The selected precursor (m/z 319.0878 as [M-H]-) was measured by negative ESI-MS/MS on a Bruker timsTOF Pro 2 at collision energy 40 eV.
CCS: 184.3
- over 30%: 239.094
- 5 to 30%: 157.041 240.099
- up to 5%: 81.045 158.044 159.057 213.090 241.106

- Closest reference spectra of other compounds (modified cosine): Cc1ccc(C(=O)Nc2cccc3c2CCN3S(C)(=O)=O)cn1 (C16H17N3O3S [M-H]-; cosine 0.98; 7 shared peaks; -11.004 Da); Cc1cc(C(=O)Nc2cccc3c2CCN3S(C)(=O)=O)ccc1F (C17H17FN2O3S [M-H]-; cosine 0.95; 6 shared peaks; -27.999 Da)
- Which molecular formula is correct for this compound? C14H16N4O3S
- Top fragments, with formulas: 239.094 C13H11N4O-, 157.041 C9H5N2O-
- Give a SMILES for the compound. Cn1nccc1C(=O)Nc1cccc2c1CCN2S(C)(=O)=O
